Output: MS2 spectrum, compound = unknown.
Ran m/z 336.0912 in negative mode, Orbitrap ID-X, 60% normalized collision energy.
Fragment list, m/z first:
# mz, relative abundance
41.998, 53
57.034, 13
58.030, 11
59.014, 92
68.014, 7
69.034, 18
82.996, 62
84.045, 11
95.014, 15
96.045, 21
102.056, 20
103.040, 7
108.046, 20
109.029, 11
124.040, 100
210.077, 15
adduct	[M-H]-
formula	C16H19NO5S
smiles	CC(=O)OC(C)(C)C(=O)NCC(O)(c1ccco1)c1cccs1
